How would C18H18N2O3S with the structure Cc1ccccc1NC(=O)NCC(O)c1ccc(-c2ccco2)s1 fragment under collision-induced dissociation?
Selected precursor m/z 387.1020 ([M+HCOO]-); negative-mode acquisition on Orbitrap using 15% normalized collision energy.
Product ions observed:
44.9981 5
84.0092 3
206.0283 2
234.0231 100
341.0966 43
